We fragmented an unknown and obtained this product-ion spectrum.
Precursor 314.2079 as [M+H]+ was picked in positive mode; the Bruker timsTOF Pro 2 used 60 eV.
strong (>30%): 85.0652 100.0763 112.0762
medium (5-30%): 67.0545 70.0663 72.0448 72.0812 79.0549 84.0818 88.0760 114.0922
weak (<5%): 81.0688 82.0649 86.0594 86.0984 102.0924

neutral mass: 313.2002
precursor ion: C15H28N3O4+
fragments: 114.0922 C6H12NO+; 112.0762 C6H10NO+; 100.0763 C5H10NO+; 88.0760 C4H10NO+; 85.0652 C5H9O+; 84.0818 C5H10N+; 72.0812 C4H10N+; 67.0545 C5H7+
diagnostic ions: 100.0763 = methylene-morpholinium
formula: C15H27N3O4
rdbe: 4
groups: amide, tertiary amine, morpholine
smiles: CN1CCOC(CN(CC(N)=O)C(=O)CC2CCCCO2)C1
name: 2-{N-[(4-methylmorpholin-2-yl)methyl]-2-(oxan-2-yl)acetamido}acetamide
